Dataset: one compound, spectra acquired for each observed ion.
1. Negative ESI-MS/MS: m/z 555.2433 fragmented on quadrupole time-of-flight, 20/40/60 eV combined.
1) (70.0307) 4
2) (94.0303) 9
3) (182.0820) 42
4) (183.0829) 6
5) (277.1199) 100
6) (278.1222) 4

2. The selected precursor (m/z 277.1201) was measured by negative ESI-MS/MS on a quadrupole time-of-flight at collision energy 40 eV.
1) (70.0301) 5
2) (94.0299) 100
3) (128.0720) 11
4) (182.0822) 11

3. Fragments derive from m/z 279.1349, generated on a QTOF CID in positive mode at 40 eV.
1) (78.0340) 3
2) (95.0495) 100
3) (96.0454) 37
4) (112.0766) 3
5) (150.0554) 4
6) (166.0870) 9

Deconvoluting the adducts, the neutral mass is 278.1253 from 555.2433 as [2M-H]-, 278.1274 from 277.1201 as [M-H]-, 278.1276 from 279.1349 as [M+H]+.
1. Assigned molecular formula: C14H18N2O4
2. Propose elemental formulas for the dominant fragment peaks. from the [M+H]+ precursor, 166.0870 C9H12NO2+, 150.0554 C8H8NO2+, 112.0766 C6H10NO+, 96.0454 C5H6NO+, 95.0495 C6H7O+
3. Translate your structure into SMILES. O=C(CCn1ccccc1=O)NC1CCCC1C(=O)O
